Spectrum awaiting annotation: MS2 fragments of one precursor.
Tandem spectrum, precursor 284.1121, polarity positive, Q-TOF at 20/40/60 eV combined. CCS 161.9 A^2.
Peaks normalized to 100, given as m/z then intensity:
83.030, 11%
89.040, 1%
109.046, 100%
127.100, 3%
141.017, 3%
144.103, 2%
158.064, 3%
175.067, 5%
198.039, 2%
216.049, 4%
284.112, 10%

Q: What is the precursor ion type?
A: [M+H]+
Q: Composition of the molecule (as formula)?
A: C14H18FNO2S
Q: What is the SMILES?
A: O=C(CS(=O)Cc1cccc(F)c1)NC1CCCC1
